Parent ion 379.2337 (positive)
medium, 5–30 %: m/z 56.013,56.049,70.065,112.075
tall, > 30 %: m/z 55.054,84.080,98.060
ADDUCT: [M+H]+
NEUTRAL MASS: 378.2267
FORMULA: C19H30N4O4
SMILES: COCC1(c2noc(C3CCN(C(=O)N4CCCC4)CC3)n2)CCOCC1
INSTRUMENT: Orbitrap ID-X
COLLISION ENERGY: NCE 60
